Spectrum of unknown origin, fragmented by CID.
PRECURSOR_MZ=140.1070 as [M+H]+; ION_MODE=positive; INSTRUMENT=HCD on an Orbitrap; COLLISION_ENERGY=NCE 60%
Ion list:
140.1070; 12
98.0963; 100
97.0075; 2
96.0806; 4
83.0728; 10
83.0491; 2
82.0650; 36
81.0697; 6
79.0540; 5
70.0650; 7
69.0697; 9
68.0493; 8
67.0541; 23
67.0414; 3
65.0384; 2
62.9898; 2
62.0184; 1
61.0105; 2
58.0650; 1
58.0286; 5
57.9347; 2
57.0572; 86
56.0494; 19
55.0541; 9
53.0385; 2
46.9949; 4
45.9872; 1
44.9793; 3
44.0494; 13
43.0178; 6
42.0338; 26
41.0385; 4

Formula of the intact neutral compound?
C8H13NO
Classify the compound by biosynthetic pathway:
Alkaloids; Lysine alkaloids; Piperidine alkaloids
Structure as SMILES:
CN1C2CCC1CC(=O)C2
Compound:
(1R,5S)-8-methyl-8-azabicyclo[3.2.1]octan-3-one
Taxonomic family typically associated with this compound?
Solanaceae
